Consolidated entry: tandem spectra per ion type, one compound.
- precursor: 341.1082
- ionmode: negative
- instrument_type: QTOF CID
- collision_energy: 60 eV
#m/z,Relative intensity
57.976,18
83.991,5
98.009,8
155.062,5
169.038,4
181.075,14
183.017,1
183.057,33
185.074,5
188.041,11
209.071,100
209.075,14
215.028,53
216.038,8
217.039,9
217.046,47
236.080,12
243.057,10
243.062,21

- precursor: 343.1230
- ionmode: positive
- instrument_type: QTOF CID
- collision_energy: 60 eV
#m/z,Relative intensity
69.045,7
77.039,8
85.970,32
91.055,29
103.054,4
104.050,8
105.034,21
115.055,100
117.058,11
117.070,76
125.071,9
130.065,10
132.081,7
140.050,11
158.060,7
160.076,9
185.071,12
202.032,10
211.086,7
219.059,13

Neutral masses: 342.1155 from 341.1082 as [M-H]-; 342.1157 from 343.1230 as [M+H]+.
formula	C17H18N4O2S
fragments	from the [M-H]- precursor, 243.062 C13H11N2OS-, 217.046 C11H9N2OS-, 216.038 C11H8N2OS-, 183.057 C11H7N2O-, 155.062 C10H7N2-
smiles	CCc1nnc(C(C)Sc2nc(=O)c(C)c(-c3ccccc3)[nH]2)o1
name	2-{[1-(5-ethyl-1,3,4-oxadiazol-2-yl)ethyl]sulfanyl}-5-methyl-6-phenyl-1,4-dihydropyrimidin-4-one
